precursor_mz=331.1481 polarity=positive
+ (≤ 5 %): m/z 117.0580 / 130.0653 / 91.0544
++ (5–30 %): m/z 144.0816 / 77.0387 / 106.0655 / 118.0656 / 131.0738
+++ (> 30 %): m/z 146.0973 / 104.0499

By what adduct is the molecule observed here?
[M+H]+
Calc. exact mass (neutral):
330.1402
Candidate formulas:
C15H23FN2O3S (-1.6 ppm), C18H22N2O2S (+1.9 ppm), C15H21ClF2N4 (-4.4 ppm), C15H20F2N2O4 (+5.2 ppm); 59 CHNOPSFCl formulas within 10 ppm
Assigned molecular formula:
C18H22N2O2S
Give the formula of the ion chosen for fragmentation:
C18H23N2O2S+
Major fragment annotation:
146.0973 C10H12N+, 144.0816 C10H10N+, 131.0738 C9H9N+, 118.0656 C8H8N+, 117.0580 C8H7N+, 106.0655 C7H8N+, 104.0499 C7H6N+, 77.0387 C6H5+
SMILES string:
CCS(=O)(=O)c1ccc(NC2CCN(c3ccccc3)C2)cc1
MS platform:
Bruker timsTOF Pro 2
Collision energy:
40 eV
CCS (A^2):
185.2
